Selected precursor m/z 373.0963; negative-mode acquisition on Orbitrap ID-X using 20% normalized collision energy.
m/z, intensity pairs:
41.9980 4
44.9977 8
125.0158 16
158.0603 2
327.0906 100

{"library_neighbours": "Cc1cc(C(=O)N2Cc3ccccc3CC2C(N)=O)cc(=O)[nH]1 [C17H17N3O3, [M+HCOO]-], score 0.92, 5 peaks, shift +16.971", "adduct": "[M+HCOO]-", "candidate_formulas": "C18H17ClN2O2 (+0.7 ppm), C14H18FN2O4P (-2.2 ppm), C13H18Cl2N6 (+3.3 ppm); 34 CHNOPSFCl formulas within 5 ppm", "formula": "C18H17ClN2O2", "precursor_ion": "C19H18ClN2O4-", "smiles": "O=C(Cc1ccc(Cl)cc1)NC1CC(=O)N(c2ccccc2)C1"}
